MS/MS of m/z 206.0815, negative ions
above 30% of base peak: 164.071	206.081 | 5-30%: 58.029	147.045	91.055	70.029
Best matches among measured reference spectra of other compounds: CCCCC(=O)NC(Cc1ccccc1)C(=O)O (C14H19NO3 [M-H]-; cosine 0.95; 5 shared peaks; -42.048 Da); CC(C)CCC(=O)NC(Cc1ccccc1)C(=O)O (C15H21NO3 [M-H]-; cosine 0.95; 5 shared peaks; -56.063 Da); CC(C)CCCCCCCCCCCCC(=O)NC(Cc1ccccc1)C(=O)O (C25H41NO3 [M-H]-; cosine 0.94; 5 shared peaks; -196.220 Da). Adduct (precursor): [M-H]-. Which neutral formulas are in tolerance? C6H14ClN5O (+0.4 ppm), C9H15F2NS (-2.7 ppm), C11H13NO3 (-3.7 ppm); 4 CHNOPSFCl formulas within 5 ppm. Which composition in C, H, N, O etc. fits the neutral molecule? C11H13NO3. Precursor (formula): C11H12NO3-. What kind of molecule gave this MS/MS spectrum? Organic acids and derivatives > Carboxylic acids and derivatives > Amino acids, peptides, and analogues. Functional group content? carboxylic acid; amide; benzene ring. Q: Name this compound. N-Acetyl-L-phenylalanine. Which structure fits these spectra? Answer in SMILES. CC(=O)NC(Cc1ccccc1)C(=O)O. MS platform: Orbitrap ID-X. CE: NCE 20.
